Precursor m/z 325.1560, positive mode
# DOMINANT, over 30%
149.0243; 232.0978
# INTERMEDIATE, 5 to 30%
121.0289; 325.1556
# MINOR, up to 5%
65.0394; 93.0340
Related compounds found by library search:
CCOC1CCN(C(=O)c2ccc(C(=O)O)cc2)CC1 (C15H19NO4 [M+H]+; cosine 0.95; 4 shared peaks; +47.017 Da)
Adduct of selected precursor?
[M+H]+
Formula:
C19H20N2O3
Interpreted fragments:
232.0978 C13H14NO3+, 149.0243 C8H5O3+, 121.0289 C7H5O2+
Which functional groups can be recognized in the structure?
carboxylic acid, amide, aniline nitrogen, benzene ring, piperidine
Suggested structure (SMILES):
O=C(O)c1cccc(C(=O)N2CCCC(Nc3ccccc3)C2)c1
Which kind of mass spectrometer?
Bruker timsTOF Pro 2
CE:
20/40/60 eV combined
Collision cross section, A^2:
180.6
